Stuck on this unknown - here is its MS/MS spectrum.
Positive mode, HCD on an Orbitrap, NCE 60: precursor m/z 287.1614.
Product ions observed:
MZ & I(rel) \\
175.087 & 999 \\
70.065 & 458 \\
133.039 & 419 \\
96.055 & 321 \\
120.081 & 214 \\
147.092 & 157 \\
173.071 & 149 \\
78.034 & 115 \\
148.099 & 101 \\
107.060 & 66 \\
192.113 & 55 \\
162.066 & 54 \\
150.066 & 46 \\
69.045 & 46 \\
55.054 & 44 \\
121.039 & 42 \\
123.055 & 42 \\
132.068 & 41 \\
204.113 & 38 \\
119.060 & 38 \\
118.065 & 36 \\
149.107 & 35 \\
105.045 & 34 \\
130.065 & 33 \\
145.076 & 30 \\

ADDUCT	[M+H]+
FORMULA	C14H18N6O
SMILES	c1(C(=O)NCc2cnn(C)n2)ccc(N2CCCC2)nc1
